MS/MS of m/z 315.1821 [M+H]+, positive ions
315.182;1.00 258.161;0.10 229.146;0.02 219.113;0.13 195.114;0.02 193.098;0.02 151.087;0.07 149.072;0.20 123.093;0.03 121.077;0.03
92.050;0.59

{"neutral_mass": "314.1743", "candidate_formulas": "C12H25F3N4S (-1.2 ppm), C17H22N4O2 (+1.7 ppm), C17H30OS2 (+3.2 ppm), C9H27ClN8S (-6.3 ppm), C10H27N4O5P (+9.3 ppm); 28 CHNOPSFCl formulas within 10 ppm", "formula": "C17H22N4O2", "fragments": "219.113 C12H15N2O2+; 151.087 C8H11N2O+; 149.072 C8H9N2O+; 92.050 C6H6N+", "groups": "amide; pyridine; pyrazole", "smiles": "CCn1nccc1C1OCCC1C(=O)N(C)Cc1cccnc1", "instrument": "Bruker timsTOF Pro 2", "collision_energy": "20 eV", "ccs": "167.6"}
